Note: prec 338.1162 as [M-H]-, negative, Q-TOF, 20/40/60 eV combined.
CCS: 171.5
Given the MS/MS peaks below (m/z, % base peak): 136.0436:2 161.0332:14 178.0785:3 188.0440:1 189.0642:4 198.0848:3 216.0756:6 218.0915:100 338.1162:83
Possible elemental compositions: C13H20F3N3O2S (+1.9 ppm), C16H14FN7O (-2.7 ppm), C10H18F5N3O4 (+5.1 ppm), C9H20F3N3O7 (-5.5 ppm), C13H17F4N3O3 (+8.5 ppm); 61 CHNOPSFCl formulas within 10 ppm
Best-fit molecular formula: C13H20F3N3O2S
Assign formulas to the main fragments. 218.0915 C9H11F3N3-, 216.0756 C9H9F3N3-, 161.0332 C6H4F3N2-
Annotated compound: 1-(2-methylpropanesulfonyl)-4-[5-(trifluoromethyl)-1H-imidazol-2-yl]piperidine
Suggested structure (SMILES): n1cc(C(F)(F)F)[nH]c1C1CCN(S(=O)(=O)CC(C)C)CC1
